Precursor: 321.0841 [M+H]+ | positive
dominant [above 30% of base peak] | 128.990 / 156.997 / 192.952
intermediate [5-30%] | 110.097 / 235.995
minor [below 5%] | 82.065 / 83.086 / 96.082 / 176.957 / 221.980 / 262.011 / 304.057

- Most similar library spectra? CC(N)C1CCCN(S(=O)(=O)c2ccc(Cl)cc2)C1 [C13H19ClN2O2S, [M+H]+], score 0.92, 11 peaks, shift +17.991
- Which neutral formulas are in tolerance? C13H18ClFN2O2S (+2.1 ppm), C8H13ClF4N6O (-2.3 ppm), C13H21ClN2OS2 (-4.9 ppm), C10H16ClF3N2O4 (+5.5 ppm); 80 CHNOPSFCl formulas within 10 ppm
- So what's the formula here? C13H18ClFN2O2S
- Which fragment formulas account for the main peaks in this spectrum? 235.995 C8H8ClFNO2S+, 192.952 C6H3ClFO2S+, 128.990 C6H3ClF+
- Functional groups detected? primary amine, sulfonamide, benzene ring, piperidine, aryl fluoride, aryl chloride
- Which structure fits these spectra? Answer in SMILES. CC(N)C1CCCN(S(=O)(=O)c2cc(F)ccc2Cl)C1
- MS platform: Bruker timsTOF Pro 2
- Which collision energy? 40 eV
- Collision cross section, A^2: 166.1
